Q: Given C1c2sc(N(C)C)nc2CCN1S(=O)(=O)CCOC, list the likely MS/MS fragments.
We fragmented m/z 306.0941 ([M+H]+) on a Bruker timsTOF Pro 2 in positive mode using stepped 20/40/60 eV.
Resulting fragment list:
s (over 30%): 155.0646 [C7H11N2S+], 306.0945 [C11H20N3O3S2+]. m (5 to 30%): 167.0647 [C8H11N2S+], 140.0413 [C6H8N2S+]. w (up to 5%): 182.0756 [C8H12N3S+], 88.0222 [C3H6NS+], 183.0832.
Ion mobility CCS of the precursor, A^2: 168.6
